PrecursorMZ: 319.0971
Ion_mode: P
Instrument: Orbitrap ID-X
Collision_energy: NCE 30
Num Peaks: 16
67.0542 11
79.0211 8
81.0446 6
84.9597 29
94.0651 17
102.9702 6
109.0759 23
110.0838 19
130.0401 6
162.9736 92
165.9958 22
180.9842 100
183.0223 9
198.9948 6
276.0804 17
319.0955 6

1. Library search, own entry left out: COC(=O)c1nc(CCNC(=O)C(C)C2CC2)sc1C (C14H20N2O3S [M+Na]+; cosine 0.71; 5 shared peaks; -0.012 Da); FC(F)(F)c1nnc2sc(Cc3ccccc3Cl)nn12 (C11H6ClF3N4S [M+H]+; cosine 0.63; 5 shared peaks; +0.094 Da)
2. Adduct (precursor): [M+H]+
3. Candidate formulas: C13H14N6O2S (-0.2 ppm), C11H23ClO6S (-1.8 ppm), C13H11F5N4 (-1.8 ppm), C12H15F5O4 (+2.4 ppm), C7H17Cl2FN8O (+3.7 ppm); 36 CHNOPSFCl formulas within 5 ppm
4. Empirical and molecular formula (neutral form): C13H14N6O2S
5. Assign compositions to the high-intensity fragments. 183.0223 C7H7N2O2S+; 165.9958 C7H4NO2S+; 67.0542 C5H7+
6. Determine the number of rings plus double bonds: 10
7. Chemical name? 4-cyano-N-{5H,6H,7H,8H,9H-[1,2,3,4]tetrazolo[1,5-a]azepin-7-yl}benzene-1-sulfonamide
8. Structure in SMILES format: N#Cc1ccc(S(=O)(=O)NC2CCc3nnnn3CC2)cc1
